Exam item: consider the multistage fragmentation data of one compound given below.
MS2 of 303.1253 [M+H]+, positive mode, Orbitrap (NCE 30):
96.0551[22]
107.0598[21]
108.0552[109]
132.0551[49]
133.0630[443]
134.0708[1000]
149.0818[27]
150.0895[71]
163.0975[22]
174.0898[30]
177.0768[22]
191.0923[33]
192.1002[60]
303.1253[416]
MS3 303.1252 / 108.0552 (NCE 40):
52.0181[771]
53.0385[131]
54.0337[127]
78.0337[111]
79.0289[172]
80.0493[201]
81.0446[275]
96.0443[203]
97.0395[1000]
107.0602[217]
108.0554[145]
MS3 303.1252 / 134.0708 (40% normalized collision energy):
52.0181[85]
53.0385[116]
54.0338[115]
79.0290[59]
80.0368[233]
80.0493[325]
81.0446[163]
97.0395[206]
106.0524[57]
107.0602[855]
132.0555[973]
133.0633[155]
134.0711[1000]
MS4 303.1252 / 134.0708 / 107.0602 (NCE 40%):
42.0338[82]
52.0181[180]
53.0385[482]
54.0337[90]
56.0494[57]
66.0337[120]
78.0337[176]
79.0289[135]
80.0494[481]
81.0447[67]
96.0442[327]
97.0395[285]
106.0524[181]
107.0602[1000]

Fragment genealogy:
C15H16FN4O2+, minus C10H10FNO2 gives C5H6N3+
C15H16FN4O2+, minus C8H8FNO2 gives C7H8N3+, minus CHN gives C6H7N2+
formula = C15H15FN4O2
smiles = O=C(COc1ccc(F)cc1)NC1CN(c2cnccn2)C1
